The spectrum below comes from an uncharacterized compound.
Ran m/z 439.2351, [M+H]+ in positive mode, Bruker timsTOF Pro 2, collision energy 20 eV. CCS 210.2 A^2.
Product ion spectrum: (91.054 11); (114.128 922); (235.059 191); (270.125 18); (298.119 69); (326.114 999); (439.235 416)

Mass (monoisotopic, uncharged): 438.2267
Interpreted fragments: 326.114 C17H16N3O4+, 298.119 C16H16N3O3+, 114.128 C7H16N+
Neutral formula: C24H30N4O4
Hydrogen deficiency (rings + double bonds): 12
Please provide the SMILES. CC1CCCC(C)N1C(=O)Cn1nc2c(cc1=O)CN(C(=O)OCc1ccccc1)CC2
